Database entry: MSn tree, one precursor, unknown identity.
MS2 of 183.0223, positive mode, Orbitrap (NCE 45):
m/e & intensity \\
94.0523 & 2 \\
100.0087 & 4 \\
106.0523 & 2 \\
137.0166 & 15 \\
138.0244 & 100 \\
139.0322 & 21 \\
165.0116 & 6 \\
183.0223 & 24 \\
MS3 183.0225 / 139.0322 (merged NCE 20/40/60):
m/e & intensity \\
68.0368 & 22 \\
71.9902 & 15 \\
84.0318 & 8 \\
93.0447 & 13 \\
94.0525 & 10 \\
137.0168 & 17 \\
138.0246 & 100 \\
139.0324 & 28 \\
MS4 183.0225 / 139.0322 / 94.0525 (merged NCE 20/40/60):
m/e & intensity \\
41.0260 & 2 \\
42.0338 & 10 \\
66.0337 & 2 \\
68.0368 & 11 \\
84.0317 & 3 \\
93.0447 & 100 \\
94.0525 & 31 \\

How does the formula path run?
C7H7N2O2S+, minus CO2 gives C6H7N2S+, minus CHS gives C5H6N2+
Adduct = [M+H]+
Formula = C7H6N2O2S
Smiles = O=C(O)Cc1csc2nccn12
